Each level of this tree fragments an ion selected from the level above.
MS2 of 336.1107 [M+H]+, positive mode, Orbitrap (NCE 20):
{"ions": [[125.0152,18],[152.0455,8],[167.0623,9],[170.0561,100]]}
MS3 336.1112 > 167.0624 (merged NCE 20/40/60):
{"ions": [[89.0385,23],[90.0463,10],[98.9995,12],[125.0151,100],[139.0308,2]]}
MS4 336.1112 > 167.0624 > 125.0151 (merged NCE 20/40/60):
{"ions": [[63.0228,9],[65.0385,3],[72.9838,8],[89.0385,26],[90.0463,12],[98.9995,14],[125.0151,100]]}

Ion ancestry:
C16H19ClN3O3+ -(C6H7N3O3)-> C10H12Cl+ -(C3H6)-> C7H6Cl+
MolecularFormula: C16H18ClN3O3. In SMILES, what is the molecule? CC(C)(Cc1ccccc1Cl)NC(=O)Cn1ccc(C(=O)O)n1.
